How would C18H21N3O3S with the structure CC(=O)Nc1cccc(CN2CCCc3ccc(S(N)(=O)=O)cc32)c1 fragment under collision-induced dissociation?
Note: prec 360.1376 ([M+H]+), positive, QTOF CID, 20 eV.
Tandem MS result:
| m/z | rel. int. | ion |
|---|---|---|
| 148.076 | 999 | C9H10NO+ |
| 279.150 | 639 | C18H19N2O+ |
| 211.054 | 235 |  |
| 301.101 | 89 | C16H17N2O2S+ |
| 360.139 | 86 | C18H22N3O3S+ |
| 318.127 | 66 | C16H20N3O2S+ |
| 343.112 | 58 | C18H19N2O3S+ |
| 106.066 | 56 | C7H8N+ |
| 237.139 | 25 | C16H17N2+ |
